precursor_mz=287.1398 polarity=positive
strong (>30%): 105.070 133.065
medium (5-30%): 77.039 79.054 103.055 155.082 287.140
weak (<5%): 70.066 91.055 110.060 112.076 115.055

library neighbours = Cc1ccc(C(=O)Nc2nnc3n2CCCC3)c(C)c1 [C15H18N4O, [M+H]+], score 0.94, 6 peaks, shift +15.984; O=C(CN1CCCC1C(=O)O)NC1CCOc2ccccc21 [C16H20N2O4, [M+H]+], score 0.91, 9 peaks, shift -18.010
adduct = [M+H]+
candidate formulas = C16H18N2O3 (+2.7 ppm), C14H23O4P (-3.0 ppm), C15H23ClO3 (-3.7 ppm); 31 CHNOPSFCl formulas within 10 ppm
formula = C16H18N2O3
name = N-(3,4-dihydro-2H-1-benzopyran-4-yl)-2-(3,5-dimethyl-1,2-oxazol-4-yl)acetamide
smiles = Cc1noc(C)c1CC(=O)NC1CCOc2ccccc21
instrument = Bruker timsTOF Pro 2
collision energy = stepped 20/40/60 eV
ccs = 173.4
